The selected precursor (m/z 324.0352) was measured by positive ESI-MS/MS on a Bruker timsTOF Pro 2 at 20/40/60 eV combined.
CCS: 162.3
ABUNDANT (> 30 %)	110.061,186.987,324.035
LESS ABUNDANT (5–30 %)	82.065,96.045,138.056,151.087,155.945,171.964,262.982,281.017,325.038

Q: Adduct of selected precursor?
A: [M+H]+
Q: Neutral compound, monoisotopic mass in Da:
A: 323.0269
Q: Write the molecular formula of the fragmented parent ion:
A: C13H15BrN3O2+
Q: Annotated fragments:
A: 186.987 C6H8BrN2+; 171.964 C5H5BrN2+; 151.087 C8H11N2O+; 138.056 C7H8NO2+; 110.061 C6H8NO+
Q: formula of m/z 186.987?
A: C6H8BrN2+
Q: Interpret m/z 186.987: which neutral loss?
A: C7H7NO2
Q: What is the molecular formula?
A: C13H14BrN3O2
Q: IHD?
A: 8
Q: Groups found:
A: amide, pyridine, aryl bromide
Q: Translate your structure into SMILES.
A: Cc1noc(C)c1CC(=O)N(C)c1ncccc1Br
